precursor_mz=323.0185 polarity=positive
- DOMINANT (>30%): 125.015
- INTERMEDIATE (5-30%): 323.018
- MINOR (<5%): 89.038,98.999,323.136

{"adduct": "[M+H]+", "candidate_formulas": "C15H8F2O4S (+0.3 ppm), C13H11ClN4S2 (-0.4 ppm), C8H15ClO9S (-4.1 ppm); 54 CHNOPSFCl formulas within 5 ppm", "formula": "C13H11ClN4S2", "fragments": "125.015 C7H6Cl+; 89.038 C7H5+", "smiles": "CSc1nc(N)nc(SCc2ccccc2Cl)c1C#N", "instrument": "Orbitrap ID-X", "collision_energy": "NCE 20/30/60 merged"}
